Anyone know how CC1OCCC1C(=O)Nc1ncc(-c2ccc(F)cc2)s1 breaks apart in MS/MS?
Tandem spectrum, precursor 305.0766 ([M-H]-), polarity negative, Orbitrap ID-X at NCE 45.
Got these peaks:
strong:
153.0665 193.0237
medium:
79.9807 159.0360 165.0050 166.0128 192.0159 305.0766
weak:
85.0291 170.0278
